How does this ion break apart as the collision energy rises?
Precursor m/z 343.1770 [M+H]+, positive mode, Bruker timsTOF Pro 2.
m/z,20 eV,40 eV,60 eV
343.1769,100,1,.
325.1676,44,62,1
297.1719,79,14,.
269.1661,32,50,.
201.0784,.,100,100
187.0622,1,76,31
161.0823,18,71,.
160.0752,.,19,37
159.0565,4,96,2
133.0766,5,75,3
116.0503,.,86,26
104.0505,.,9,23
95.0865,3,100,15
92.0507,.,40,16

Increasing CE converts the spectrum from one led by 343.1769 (C18H23N4O3+) to one led by 201.0784 (C10H9N4O+).
Proposed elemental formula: C18H22N4O3. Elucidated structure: O=C(CC1(C(=O)O)CCCCCC1)Nc1cccc(-n2ccnn2)c1.
